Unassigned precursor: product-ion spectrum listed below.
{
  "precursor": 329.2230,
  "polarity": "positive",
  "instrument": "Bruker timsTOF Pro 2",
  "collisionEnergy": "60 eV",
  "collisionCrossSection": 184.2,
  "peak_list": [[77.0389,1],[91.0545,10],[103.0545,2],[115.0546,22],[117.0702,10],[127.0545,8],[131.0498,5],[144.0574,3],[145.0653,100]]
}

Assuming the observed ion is [M+H]+, M is 329.2230 - 1.0073 = 328.2157 Da.
Formula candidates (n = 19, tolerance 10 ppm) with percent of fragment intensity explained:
C13H28N8S -0.1 ppm, 15%
C11H30FN6O2P +1.6 ppm, 65%
C20H28N2O2 +2.0 ppm, 100%
C15H29ClN6 +4.6 ppm, 72%
C13H25FN8O +6.7 ppm, 16%
Given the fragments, C20H28N2O2 is the most plausible formula (+2.0 ppm; RDBE 8).
Annotated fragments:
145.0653 C10H9O+, loss of C10H20N2O
131.0498 C9H7O+, loss of C11H22N2O
127.0545 C10H7+, loss of C10H22N2O2
117.0702 C9H9+, loss of C11H20N2O2
115.0546 C9H7+, loss of C11H22N2O2
91.0545 C7H7+, loss of C13H22N2O2
This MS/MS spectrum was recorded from CCCCc1oc2ccccc2c1CN1CCC(NC(C)=O)CC1, which has the formula C20H28N2O2.
